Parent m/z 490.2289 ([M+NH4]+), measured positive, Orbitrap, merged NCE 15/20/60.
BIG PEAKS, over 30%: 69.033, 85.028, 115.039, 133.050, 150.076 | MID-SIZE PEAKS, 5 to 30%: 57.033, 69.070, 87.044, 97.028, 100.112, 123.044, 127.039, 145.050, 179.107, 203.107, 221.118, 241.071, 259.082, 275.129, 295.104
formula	C22H32O11
fragments	133.050 C5H9O4+; 115.039 C5H7O3+; 69.033 C4H5O+
class	Organic oxygen compounds > Organooxygen compounds > Carbohydrates and carbohydrate conjugates
smiles	CC(C)=CCc1cc(OC2OC(COC3OCC(O)(CO)C3O)C(O)C(O)C2O)ccc1O
